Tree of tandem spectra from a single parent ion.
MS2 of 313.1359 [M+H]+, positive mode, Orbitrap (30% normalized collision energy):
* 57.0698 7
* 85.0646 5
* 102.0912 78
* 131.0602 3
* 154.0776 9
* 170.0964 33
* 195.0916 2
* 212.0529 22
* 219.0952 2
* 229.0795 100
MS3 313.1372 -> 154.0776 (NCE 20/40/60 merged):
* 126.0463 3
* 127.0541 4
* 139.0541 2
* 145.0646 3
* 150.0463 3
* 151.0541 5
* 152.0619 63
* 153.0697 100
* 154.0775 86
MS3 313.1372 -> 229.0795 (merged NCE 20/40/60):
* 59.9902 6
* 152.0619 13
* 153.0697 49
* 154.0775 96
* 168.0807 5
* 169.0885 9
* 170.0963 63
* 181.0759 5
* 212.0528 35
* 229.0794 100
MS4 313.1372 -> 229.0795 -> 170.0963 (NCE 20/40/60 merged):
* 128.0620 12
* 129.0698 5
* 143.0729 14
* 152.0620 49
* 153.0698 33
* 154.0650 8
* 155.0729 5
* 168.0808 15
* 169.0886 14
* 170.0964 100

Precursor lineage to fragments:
C18H21N2OS+ -(C6H11N2OS)-> C12H10+
C18H21N2OS+ -(C5H8O)-> C13H13N2S+ -(CHNS)-> C12H12N+
formula	C18H20N2OS
smiles	CC(C)CC(=O)NC(=S)Nc1ccc2c3c(cccc13)CC2
